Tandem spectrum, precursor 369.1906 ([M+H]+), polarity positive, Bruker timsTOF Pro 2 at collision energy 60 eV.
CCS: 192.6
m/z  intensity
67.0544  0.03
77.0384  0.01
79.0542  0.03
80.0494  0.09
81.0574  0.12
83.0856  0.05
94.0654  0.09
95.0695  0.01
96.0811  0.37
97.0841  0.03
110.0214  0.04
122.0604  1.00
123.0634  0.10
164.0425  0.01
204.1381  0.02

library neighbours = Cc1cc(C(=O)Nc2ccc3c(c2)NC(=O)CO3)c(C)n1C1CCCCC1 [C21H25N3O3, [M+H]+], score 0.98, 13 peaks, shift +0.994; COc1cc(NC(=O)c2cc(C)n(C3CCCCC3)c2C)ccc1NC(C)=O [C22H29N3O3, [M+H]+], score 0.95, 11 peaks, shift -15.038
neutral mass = 368.1824
formula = C18H23F3N4O
smiles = Cc1cc(C(=O)Nc2cnn(CC(F)(F)F)c2)c(C)n1C1CCCCC1
